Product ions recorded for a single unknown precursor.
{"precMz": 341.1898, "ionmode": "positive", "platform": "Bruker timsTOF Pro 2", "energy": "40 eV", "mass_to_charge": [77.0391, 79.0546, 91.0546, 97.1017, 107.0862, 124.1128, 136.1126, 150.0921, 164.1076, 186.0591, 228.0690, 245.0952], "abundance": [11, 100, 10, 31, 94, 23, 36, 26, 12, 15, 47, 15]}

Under [M+H]+, neutral M equals 341.1898 - 1.0073 = 340.1825 Da.
Formula: C17H28N2O3S, +1.4 ppm, RDBE 5 (one of 40 candidates at 10 ppm).
My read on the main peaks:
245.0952 C10H17N2O3S+, loss of C7H12
228.0690 C10H14NO3S+, loss of C7H15N
186.0591 C8H12NO2S+, loss of C9H17NO
150.0921 C9H12NO+, loss of C8H17NO2S
136.1126 C9H14N+, loss of C8H15NO3S
124.1128 C8H14N+, loss of C9H15NO3S
107.0862 C8H11+, loss of C9H18N2O3S
97.1017 C7H13+, loss of C10H16N2O3S
79.0546 C6H7+, loss of C11H22N2O3S
Compound: O=S(=O)(CC(=O)NC1C2C3CCC(C3)C12)NC1CCC(C)CC1; Formula: C17H28N2O3S
